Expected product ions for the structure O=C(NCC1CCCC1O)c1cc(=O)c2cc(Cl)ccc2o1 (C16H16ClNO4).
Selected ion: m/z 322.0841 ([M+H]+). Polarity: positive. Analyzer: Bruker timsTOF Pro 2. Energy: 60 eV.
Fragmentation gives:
DOMINANT (>30%): 111.0000,123.0002,125.0161 [C7H6Cl+],181.0058 [C9H6ClO2+]
INTERMEDIATE (5-30%): 77.0394 [C6H5+],79.0551 [C6H7+],81.0707 [C6H9+],89.0391,99.0001,118.0416,138.9959,154.9904,165.0111 [C9H6ClO+]
MINOR (<5%): 75.0234,90.0474,101.0391 [C8H5+],126.9943,135.0010 [C8H4Cl+],139.0068 [C9HNO+],179.9983 [C9H5ClO2+]
Ion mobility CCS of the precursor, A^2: 176.2
